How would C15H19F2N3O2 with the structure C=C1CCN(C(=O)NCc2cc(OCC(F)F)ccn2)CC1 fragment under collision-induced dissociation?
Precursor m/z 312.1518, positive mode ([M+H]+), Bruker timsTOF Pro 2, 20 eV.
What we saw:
> 30 %: m/z 215.063 [C9H9F2N2O2+]
5–30 %: m/z 98.097 [C6H12N+]
≤ 5 %: m/z 312.152 [C15H20F2N3O2+]
